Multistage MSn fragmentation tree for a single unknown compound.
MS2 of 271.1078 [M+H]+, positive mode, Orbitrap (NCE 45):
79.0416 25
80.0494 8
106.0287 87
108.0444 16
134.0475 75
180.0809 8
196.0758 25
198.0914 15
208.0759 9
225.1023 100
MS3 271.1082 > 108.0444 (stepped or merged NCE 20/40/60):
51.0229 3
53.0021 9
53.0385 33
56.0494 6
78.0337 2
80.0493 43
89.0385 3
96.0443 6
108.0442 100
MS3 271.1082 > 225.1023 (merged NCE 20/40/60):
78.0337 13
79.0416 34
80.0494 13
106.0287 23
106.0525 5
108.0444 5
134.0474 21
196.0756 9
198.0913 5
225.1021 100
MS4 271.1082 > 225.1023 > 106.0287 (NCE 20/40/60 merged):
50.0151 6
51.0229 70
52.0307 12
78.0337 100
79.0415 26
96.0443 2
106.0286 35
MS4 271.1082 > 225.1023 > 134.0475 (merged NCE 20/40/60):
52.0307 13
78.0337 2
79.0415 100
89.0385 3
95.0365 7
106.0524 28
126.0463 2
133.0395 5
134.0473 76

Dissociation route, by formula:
C15H15N2O3+ -(C9H9NO2)-> C6H6NO+
C15H15N2O3+ -(CH2O2)-> C14H13N2O+ -(C8H9N)-> C6H4NO+
C15H15N2O3+ -(CH2O2)-> C14H13N2O+ -(C7H7)-> C7H6N2O+
{"formula": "C15H14N2O3", "smiles": "O=C(NC(Cc1ccccc1)C(=O)O)c1cccnc1"}
